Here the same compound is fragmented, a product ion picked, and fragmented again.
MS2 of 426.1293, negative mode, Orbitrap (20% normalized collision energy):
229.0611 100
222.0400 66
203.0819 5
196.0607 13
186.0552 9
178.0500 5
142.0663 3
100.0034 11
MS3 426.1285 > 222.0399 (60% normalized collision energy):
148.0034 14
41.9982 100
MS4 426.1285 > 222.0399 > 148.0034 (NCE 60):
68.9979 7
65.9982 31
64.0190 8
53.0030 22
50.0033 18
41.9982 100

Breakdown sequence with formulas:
C21H20N3O7- -(C11H12N2O2)-> C10H8NO5-
adduct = [M-H]-
formula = C21H21N3O7
smiles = COc1cc(NC(=O)NC(Cc2c[nH]c3ccccc23)C(=O)O)c(C(=O)O)cc1OC
